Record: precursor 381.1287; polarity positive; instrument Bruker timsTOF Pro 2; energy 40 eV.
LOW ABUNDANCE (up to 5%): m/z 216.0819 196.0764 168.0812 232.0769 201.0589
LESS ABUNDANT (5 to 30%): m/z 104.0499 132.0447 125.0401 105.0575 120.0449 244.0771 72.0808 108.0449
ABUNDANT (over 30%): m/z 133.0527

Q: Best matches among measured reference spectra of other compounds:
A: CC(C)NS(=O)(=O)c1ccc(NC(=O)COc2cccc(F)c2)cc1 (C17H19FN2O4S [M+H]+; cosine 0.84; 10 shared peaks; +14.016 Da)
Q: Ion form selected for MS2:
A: [M+H]+
Q: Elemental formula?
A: C18H21FN2O4S
Q: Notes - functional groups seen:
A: amide; sulfonamide; benzene ring; aryl fluoride
Q: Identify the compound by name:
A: N-[4-(diethylsulfamoyl)phenyl]-2-(2-fluorophenoxy)acetamide
Q: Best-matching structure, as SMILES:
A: C(C)N(CC)S(=O)(=O)c1ccc(NC(=O)COc2ccccc2F)cc1
